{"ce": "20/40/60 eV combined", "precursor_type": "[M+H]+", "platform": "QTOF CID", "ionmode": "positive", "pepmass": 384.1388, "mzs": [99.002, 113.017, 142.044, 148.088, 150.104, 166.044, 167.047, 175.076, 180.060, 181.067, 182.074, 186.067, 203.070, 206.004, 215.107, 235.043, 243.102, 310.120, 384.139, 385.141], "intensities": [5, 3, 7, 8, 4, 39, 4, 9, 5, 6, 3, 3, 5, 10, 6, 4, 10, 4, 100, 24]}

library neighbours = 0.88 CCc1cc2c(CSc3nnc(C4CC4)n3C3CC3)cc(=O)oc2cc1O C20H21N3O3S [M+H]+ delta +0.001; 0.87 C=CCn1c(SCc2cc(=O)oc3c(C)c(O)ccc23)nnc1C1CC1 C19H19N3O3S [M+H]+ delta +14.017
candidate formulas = C20H21N3O3S (+3.0 ppm), C20H21F4NS (-4.1 ppm), C13H22FN3O9 (-6.5 ppm), C15H26ClNO8 (-8.3 ppm); 112 CHNOPSFCl formulas within 10 ppm
formula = C20H21N3O3S
fragments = 180.060 C8H10N3S+; 175.076 C11H11O2+; 166.044 C7H8N3S+; 148.088 C8H10N3+; 142.044 C5H8N3S+
rdbe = 12
smiles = C=CCn1c(SCc2cc(=O)oc3cc(O)c(CC)cc23)nnc1C1CC1
